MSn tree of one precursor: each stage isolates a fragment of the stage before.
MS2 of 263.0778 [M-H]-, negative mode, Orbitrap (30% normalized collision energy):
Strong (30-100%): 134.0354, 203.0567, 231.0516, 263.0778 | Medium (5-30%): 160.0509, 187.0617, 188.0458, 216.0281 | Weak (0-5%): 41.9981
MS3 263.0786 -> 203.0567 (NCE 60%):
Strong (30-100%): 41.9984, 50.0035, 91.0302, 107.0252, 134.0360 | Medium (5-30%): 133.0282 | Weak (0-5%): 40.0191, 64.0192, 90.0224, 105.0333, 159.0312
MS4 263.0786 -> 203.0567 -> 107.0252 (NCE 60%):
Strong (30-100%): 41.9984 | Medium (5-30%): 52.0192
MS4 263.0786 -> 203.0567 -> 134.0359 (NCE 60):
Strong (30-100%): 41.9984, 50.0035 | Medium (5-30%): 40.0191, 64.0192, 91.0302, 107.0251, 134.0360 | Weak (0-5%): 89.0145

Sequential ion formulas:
C11H11N4O4- -(C2H4O2)-> C9H7N4O2- -(C3H3NO)-> C6H4N3O-
Formula	C11H12N4O4
Smiles	COC(=O)C(C)NC(=O)c1ccc2[nH]c(=O)[nH]c2n1
